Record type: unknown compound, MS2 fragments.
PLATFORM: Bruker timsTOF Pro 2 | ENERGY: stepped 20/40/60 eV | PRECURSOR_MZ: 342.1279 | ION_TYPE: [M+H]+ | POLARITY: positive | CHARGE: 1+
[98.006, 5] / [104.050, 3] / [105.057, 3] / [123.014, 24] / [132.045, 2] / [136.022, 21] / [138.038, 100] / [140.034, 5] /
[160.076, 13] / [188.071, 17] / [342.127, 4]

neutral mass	341.1198
precursor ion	C18H20N3O2S+
fragments	188.071 C11H10NO2+; 160.076 C10H10NO+; 138.038 C7H8NS+; 136.022 C7H6NS+; 123.014 C6H5NS+
formula	C18H19N3O2S
smiles	O=C(NC(c1nccs1)C1CC1)c1cccc(N2CCCC2=O)c1
name	N-[cyclopropyl(1,3-thiazol-2-yl)methyl]-3-(2-oxopyrrolidin-1-yl)benzamide
